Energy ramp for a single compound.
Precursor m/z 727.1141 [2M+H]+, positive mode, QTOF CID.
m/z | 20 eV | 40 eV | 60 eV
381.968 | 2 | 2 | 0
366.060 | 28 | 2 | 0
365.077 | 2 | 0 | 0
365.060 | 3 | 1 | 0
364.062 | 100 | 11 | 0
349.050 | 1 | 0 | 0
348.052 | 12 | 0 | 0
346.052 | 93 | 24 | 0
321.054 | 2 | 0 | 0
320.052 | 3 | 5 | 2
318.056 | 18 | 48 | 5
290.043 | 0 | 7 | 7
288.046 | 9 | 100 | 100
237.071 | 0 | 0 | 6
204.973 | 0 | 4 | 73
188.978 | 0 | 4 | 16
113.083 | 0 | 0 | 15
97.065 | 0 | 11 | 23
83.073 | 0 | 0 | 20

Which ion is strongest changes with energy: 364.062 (C14H19ClNO6S+) at the low end, 288.046 (C12H15ClNO3S+) at the high end.
Label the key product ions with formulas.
364.062 C14H19ClNO6S+, 318.056 C13H17ClNO4S+, 288.046 C12H15ClNO3S+, 113.083 C6H11NO+, 97.065 C6H9O+, 83.073 C5H9N+
What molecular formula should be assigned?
C14H18ClNO6S
Propose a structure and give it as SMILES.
COc1cc(Cl)ccc1S(=O)(=O)NCC1(C(=O)O)CCOCC1
